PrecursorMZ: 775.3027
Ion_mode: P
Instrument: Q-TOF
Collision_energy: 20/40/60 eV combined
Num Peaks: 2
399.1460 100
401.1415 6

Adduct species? [2M+Na]+. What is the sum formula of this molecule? C18H24N4O3S. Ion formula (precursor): C36H48N8NaO6S2+.
